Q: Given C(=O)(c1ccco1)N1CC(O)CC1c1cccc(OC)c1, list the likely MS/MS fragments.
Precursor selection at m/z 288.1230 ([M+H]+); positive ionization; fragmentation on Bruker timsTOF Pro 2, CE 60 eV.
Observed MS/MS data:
- major (> 30 %): 95.0132 [C5H3O2+]
- moderate (5–30 %): 115.0548 [C9H7+] 116.0626 [C9H8+] 127.0550 [C10H7+] 144.0576 [C10H8O+]
- minor (≤ 5 %): 77.0390 [C6H5+] 91.0549 [C7H7+]
Collision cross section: 163.7
